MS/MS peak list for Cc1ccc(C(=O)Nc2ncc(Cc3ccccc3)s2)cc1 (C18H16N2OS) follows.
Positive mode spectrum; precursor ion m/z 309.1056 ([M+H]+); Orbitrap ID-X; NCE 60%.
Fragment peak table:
minor, 0-5%: 65.0383
intermediate, 5-30%: 91.0539 [C7H7+]; 109.0645; 119.0597
dominant, 30-100%: 119.0489 [C8H7O+]
